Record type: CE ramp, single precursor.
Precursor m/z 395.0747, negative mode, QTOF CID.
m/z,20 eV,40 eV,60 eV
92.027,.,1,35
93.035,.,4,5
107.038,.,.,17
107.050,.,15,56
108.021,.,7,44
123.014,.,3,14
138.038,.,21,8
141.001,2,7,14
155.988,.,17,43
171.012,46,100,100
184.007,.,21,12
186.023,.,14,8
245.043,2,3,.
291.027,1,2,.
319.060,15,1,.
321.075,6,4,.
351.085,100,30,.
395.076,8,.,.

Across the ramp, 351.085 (C16H19N2O3S2-) is the base peak at the low end and 171.012 (C7H7O3S-) at the high end.
Question: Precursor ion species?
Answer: [M-H]-
Question: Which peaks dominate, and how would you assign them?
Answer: 351.085 C16H19N2O3S2-; 319.060 C15H15N2O2S2-; 186.023 C7H8NO3S-; 184.007 C7H6NO3S-; 171.012 C7H7O3S-; 155.988 C6H4O3S-; 141.001 C6H5O2S-; 138.038 C7H8NS-
Question: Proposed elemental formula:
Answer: C17H20N2O5S2
Question: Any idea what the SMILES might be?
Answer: COc1ccc(S(=O)(=O)N2CCN(Cc3ccsc3C(=O)O)CC2)cc1
